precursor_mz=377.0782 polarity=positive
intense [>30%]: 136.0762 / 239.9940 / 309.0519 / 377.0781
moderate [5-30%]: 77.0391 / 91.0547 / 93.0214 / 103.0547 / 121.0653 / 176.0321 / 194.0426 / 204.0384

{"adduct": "[M+H]+", "formula": "C15H15F3N2O4S", "fragments": "309.0519 C11H12F3N2O3S+, 239.9940 C7H5F3NO3S+, 136.0762 C8H10NO+", "rdbe": "8", "smiles": "O=S(=O)(c1ccc(OCC(F)(F)F)nc1)N1CCCC1c1ccco1", "instrument": "Bruker timsTOF Pro 2", "collision_energy": "stepped 20/40/60 eV", "ccs": "177.0"}
